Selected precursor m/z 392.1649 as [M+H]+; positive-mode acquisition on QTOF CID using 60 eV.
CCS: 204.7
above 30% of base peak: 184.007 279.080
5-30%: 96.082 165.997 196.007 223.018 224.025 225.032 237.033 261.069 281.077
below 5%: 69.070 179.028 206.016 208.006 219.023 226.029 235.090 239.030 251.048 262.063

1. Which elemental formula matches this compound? C19H25N3O4S
2. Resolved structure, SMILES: Cc1c(C(=O)OCC(=O)NC(C)(C)C)sc2nc3n(c(=O)c12)CCCCC3
